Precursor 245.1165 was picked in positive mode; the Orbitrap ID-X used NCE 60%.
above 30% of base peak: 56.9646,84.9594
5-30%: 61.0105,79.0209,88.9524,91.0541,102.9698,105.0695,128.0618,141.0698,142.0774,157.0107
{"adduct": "[M+H-2H2O]+", "formula": "C15H20O5", "fragments": "142.0774 C11H10+; 141.0698 C11H9+; 128.0618 C10H8+; 105.0695 C8H9+; 91.0541 C7H7+", "class": "Lipids and lipid-like molecules > Prenol lipids > Terpene lactones", "np_class": "Terpenoids / Sesquiterpenoids", "smiles": "C=C1C(=O)OC2C1CCC(C)C1(CCC(=O)O1)C2(C)O", "main_genus": "Ambrosia"}
